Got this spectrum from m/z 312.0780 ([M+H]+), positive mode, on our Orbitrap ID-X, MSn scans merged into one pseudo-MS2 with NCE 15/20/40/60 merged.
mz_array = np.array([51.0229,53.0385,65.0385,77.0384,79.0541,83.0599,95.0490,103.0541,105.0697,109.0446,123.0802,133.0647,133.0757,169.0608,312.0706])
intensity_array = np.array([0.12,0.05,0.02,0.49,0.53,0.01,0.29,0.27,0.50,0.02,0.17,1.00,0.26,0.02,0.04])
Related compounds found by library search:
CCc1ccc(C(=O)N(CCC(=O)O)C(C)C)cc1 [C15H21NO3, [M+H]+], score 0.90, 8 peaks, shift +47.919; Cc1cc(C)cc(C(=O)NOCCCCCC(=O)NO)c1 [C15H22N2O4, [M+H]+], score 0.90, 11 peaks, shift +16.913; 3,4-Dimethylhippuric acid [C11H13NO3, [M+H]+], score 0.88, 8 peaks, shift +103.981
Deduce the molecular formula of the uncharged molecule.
C18H14ClNO2
What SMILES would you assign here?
Cc1ccc(C(=O)Oc2ccc(Cl)c3cccnc23)cc1C
